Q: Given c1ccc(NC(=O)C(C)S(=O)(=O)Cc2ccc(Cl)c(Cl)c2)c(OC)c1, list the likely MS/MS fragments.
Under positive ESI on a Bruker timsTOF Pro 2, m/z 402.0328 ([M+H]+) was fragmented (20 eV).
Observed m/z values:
MZ = { 124.076, 158.977, 179.095, 282.044, 320.060, 337.064, 338.070, 402.033 };
rel_int = { 32, 96, 100, 86, 50, 34, 41, 46 };
annotation = ["C7H10NO+", "C7H5Cl2+", "C10H13NO2+", "", "", "", "", "C17H18Cl2NO4S+"]
